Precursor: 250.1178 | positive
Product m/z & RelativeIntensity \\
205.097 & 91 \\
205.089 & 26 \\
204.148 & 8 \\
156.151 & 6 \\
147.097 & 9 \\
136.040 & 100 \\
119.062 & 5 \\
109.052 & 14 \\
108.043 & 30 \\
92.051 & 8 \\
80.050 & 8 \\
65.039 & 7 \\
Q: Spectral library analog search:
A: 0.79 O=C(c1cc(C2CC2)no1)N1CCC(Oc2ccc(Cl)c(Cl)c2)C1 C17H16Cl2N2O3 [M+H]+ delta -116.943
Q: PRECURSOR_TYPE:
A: [M+H]+
Q: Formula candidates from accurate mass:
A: C7H16ClN7O (+0.2 ppm), C12H15N3O3 (-3.3 ppm), C10H14F3N3O (+6.5 ppm), C8H11N9O (+7.5 ppm); 10 CHNOPSFCl formulas within 10 ppm
Q: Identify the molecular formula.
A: C12H15N3O3
Q: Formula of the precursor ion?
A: C12H16N3O3+
Q: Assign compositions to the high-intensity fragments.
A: 205.097 C11H13N2O2+, 136.040 C7H6NO2+, 108.043 C6H6NO+
Q: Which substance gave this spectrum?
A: (2S)-1-(2-hydroxy-6-methylpyridine-4-carbonyl)pyrrolidine-2-carboxamide
Q: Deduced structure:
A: Cc1cc(C(=O)N2CCCC2C(N)=O)cc(O)n1
Q: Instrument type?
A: Bruker timsTOF Pro 2
Q: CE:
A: stepped 20/40/60 eV
Q: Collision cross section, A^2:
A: 159.7
